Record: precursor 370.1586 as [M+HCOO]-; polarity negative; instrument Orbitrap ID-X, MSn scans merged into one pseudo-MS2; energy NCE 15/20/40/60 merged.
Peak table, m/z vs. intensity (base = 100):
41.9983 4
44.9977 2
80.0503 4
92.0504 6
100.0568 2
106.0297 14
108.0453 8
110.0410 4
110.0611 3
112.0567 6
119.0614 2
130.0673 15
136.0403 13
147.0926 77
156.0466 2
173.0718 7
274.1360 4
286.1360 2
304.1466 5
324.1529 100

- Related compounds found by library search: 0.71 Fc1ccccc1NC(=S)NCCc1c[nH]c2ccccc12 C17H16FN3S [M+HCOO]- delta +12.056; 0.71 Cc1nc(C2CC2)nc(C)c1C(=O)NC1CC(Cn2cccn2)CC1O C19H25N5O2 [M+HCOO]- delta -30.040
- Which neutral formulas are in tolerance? C16H21F2N3O2 (+0.7 ppm), C10H23N5O7 (+2.0 ppm), C13H22F3N3O3 (-2.9 ppm), C15H26ClF2NO2 (-5.0 ppm); 17 CHNOPSFCl formulas within 5 ppm
- Give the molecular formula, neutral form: C16H21F2N3O2
- Predicted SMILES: C1(CO)CN(C(=O)Nc2cnc3c(c2)CCCC3)CCC1(F)F
